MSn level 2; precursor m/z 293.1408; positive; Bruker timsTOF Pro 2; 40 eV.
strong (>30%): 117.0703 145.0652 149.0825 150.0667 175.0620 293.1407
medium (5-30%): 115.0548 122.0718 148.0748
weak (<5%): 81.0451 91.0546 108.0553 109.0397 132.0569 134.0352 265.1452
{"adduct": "[M+H]+", "neutral_mass": "292.1324", "precursor_ion": "C17H17N4O+", "fragments": "175.0620 C8H7N4O+; 149.0825 C7H9N4+; 148.0748 C9H10NO+; 145.0652 C10H9O+; 117.0703 C9H9+", "diagnostic_ions": "91.0546 = benzyl/tropylium", "formula": "C17H16N4O", "rdbe": "12", "groups": "amide; benzene ring; pyridine", "smiles": "Cc1nc2ccc(NC(=O)c3ccc4c(c3)CCC4)cn2n1"}
